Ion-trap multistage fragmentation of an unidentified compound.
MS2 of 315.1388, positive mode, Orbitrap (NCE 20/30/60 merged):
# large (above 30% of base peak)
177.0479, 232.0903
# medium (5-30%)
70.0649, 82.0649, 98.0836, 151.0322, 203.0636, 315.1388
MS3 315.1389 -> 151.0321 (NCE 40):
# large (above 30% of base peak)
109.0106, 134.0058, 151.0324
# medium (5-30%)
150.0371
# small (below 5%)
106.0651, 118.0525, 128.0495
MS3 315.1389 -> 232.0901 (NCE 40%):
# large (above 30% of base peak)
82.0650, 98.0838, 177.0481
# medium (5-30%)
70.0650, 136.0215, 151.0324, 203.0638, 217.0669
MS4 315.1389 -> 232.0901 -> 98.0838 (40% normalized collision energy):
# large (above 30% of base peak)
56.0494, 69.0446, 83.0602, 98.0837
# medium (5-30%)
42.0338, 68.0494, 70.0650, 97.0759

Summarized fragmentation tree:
C15H19N6S+ -(C8H12N4)-> C7H7N2S+
C15H19N6S+ -(C3H5N3)-> C12H14N3S+ -(C7H4NS)-> C5H10N2+
1. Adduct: [M+H]+
2. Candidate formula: C15H18N6S
3. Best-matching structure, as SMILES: Cn1ncnc1CN1CCN(c2nsc3ccccc23)CC1
